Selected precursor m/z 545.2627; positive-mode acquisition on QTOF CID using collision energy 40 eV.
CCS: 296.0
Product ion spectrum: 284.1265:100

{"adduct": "[2M+Na]+", "formula": "C15H19NO3", "precursor_ion": "C30H38N2NaO6+"}
